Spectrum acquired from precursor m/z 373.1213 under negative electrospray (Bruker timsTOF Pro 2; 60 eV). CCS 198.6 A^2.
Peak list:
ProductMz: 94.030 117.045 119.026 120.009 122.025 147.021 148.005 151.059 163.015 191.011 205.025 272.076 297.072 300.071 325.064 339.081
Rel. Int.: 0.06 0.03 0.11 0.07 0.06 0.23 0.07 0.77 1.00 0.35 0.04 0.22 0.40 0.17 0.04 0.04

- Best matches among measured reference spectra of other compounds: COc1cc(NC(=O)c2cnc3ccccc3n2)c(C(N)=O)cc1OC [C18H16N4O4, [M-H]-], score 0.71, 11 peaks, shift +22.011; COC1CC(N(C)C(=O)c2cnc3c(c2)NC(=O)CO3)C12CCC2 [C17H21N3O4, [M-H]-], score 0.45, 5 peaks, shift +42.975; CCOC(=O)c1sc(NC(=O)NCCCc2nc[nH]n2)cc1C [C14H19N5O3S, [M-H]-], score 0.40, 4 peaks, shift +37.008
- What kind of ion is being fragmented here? [M-H]-
- Provide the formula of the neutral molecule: C19H22N2O4S
- Functional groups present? amide; methoxy; benzene ring; thiophene
- Output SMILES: C1CCc2cc(C(=O)Nc3cc(OC)c(OC)cc3C(N)=O)sc2CC1
